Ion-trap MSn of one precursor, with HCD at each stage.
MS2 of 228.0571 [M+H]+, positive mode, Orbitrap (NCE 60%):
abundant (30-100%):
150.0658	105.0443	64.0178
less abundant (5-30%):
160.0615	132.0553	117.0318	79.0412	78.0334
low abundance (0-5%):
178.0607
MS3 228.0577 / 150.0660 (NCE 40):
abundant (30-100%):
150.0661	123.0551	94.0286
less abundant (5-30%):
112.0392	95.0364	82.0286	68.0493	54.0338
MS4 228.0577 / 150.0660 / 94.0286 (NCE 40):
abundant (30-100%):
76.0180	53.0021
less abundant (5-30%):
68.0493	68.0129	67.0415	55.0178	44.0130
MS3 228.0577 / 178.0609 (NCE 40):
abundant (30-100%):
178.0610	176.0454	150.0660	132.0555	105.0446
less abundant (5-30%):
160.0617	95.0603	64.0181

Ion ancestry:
C9H8F2N3O2+, minus C2F2O gives C7H8N3O+, minus C2H4N2 gives C5H4NO+
C9H8F2N3O2+, minus CF2 gives C8H8N3O2+
1. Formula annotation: C9H7F2N3O2
2. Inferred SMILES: Cn1ncc2nc(C(F)F)c(C(=O)O)cc21
